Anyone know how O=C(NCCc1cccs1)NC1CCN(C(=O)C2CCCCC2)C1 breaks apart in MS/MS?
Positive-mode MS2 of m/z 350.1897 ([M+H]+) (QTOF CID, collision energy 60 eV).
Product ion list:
128.1077 53 C7H14NO+
113.0714 176 C5H9N2O+
111.0267 839 C6H7S+
109.0104 31 C6H5S+
87.0921 999 C4H11N2+
85.0748 22 C4H9N2+
85.0406 33 C3H5N2O+
85.0114 46 C4H5S+
83.0861 908 C6H11+
77.0393 102 C6H5+
70.0654 365 C4H8N+
68.0497 52 C4H6N+
Ion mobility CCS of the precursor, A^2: 184.1
